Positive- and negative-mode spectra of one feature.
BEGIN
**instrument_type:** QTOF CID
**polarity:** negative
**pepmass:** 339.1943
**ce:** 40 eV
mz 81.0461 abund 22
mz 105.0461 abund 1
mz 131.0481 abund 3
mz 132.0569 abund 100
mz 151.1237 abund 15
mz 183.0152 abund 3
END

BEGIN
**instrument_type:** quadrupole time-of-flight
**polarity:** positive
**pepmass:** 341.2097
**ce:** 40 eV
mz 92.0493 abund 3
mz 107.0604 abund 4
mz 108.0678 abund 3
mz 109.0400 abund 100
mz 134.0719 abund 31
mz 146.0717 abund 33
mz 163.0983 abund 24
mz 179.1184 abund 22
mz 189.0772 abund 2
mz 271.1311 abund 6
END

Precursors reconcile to 340.2016 from 339.1943 as [M-H]-, 340.2024 from 341.2097 as [M+H]+.
Formula: C18H24N6O
Fragments: from the [M+H]+ precursor, 179.1184 C10H15N2O+, 163.0983 C8H11N4+, 146.0717 C8H8N3+, 134.0719 C7H8N3+, 109.0400 C5H5N2O+
Name: 5-methyl-N-({6-methyl-[1,2,4]triazolo[4,3-a]pyridin-3-yl}methyl)-1-(pentan-3-yl)-1H-pyrazole-4-carboxamide
Smiles: Cc1ccc2nnc(CNC(=O)c3cnn(C(CC)CC)c3C)n2c1
